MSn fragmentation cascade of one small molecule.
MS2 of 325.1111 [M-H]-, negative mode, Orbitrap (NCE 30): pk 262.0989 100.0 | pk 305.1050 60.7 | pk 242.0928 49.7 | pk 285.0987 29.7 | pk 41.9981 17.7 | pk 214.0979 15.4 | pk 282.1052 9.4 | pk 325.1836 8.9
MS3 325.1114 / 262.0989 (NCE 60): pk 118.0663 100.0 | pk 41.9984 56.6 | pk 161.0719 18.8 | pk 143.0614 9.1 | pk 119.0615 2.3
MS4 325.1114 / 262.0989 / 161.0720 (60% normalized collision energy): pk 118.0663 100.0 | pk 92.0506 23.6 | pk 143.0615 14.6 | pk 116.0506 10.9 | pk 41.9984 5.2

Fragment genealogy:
C14H15F2N4O3-, minus CH2FNO gives C13H13FN3O2-, minus C4H4FNO gives C9H9N2O-
Q: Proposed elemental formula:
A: C14H16F2N4O3
Q: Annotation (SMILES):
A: NC(CC(F)F)C(=O)Nc1ccc(C2CC(=O)NC(=O)N2)cc1
